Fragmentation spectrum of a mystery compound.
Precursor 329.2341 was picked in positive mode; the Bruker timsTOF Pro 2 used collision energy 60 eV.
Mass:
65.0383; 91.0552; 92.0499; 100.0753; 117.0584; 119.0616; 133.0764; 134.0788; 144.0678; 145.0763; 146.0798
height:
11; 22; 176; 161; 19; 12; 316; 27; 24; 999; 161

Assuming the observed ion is [M+H]+, M is 329.2341 - 1.0073 = 328.2268 Da.
14 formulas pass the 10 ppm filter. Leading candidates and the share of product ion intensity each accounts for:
C19H28N4O +1.6 ppm, 90%
C16H29FN4O2 -1.9 ppm, 31%
C17H33N2O2P -3.5 ppm, 21%
C12H25FN10 +6.3 ppm, 38%
C16H32N4OS -8.7 ppm, 19%
C19H28N4O was retained as the molecular formula: +1.6 ppm, RDBE 8, best fragment agreement.
Given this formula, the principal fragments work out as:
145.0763 C9H9N2+, loss of C10H20N2O
133.0764 C8H9N2+, loss of C11H20N2O
100.0753 C5H10NO+, loss of C14H19N3; methylene-morpholinium
92.0499 C6H6N+, loss of C13H23N3O
Annotated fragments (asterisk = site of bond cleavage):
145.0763 *Cc1cnc2cc(C)ccn12
133.0764 *c1cnc2cc(C)ccn12
100.0753 *CN1CCOCC1
Our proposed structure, Cc1ccn2c(CN3CCCC(CN4CCOCC4)C3)cnc2c1, matches the formula C19H28N4O.
